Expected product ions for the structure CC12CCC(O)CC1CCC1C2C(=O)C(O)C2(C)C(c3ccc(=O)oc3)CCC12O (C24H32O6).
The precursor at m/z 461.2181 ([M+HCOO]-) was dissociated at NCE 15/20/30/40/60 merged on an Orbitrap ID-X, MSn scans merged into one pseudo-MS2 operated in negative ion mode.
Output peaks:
{415.212, 100}(C24H31O6-) {44.998, 99} {353.212, 21}(C23H29O3-) {371.223, 16}(C23H31O4-) {277.144, 15}(C16H21O4-) {461.218, 7} {397.202, 6}(C24H29O5-) {261.149, 3}(C16H21O3-) {259.134, 3}(C16H19O3-) {287.165, 3}(C18H23O3-) {249.149, 2}(C15H21O3-) {335.202, 2}(C23H27O2-)
